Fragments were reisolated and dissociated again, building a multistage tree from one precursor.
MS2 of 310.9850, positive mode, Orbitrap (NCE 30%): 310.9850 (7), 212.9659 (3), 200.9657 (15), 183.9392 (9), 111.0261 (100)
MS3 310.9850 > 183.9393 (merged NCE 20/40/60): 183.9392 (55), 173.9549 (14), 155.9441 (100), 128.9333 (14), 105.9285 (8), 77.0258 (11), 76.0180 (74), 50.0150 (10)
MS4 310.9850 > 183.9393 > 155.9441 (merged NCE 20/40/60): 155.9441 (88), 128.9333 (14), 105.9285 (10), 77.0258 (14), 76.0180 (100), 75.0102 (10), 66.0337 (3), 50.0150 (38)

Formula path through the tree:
C12H12BrN2OS+ -(C6H9NS)-> C6H3BrNO+ -(CO)-> C5H3BrN+
Q: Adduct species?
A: [M+H]+
Q: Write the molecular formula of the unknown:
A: C12H11BrN2OS
Q: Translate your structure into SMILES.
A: O=C(NCCc1cccs1)c1cncc(Br)c1
Q: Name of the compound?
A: 5-bromo-N-[2-(2-thienyl)ethyl]nicotinamide
